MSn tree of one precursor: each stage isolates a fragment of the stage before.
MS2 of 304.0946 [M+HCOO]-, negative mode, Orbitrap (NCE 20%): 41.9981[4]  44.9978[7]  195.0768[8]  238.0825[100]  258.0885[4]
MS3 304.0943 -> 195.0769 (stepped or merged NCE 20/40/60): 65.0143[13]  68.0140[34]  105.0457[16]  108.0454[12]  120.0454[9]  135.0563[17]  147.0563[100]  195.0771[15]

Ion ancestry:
C11H15FN3O6- -(C2H4FNO3)-> C9H11N2O3-
formula: C10H14FN3O4
class: Nucleosides, nucleotides, and analogues > Pyrimidine nucleosides > Pyrimidine 2-deoxyribonucleosides
smiles: CC1(F)C(O)C(CO)OC1n1ccc(N)nc1=O
